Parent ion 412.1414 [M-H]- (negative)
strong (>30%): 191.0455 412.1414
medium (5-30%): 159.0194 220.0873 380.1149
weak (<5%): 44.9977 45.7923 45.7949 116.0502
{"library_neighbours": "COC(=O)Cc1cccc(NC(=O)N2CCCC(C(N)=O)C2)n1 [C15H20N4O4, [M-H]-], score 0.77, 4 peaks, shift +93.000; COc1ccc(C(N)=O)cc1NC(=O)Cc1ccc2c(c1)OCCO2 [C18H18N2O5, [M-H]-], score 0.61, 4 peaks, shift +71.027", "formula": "C23H19N5O3", "neutral_losses": "CH4O (methanol) to 380.1149", "groups": "amide; methoxy; carbamate; benzene ring; pyridine; pyrazole", "smiles": "c1ccccc1-n1cc(C(=O)Nc2ccc(NC(=O)OC)cc2)c(-c2cccnc2)n1", "instrument": "Orbitrap ID-X", "collision_energy": "20% (normalized)"}
